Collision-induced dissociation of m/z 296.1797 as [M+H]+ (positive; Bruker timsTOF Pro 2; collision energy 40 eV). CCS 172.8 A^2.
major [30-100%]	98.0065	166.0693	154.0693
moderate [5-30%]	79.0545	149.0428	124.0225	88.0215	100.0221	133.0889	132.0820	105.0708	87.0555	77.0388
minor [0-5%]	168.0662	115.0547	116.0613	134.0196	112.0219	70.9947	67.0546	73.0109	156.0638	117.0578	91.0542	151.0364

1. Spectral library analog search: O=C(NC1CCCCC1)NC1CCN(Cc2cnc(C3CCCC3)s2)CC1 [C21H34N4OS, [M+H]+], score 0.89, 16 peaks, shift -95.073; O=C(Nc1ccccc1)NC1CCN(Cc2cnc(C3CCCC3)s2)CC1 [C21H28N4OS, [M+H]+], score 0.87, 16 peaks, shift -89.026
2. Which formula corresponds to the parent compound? C15H25N3OS
3. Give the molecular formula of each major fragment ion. 166.0693 C9H12NS+, 154.0693 C8H12NS+, 98.0065 C4H4NS+
4. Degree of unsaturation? 5
5. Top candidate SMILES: CC(C)(C)N(CC(N)=O)Cc1cnc(C2CCCC2)s1
6. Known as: 2-{tert-butyl[(2-cyclopentyl-1,3-thiazol-5-yl)methyl]amino}acetamide
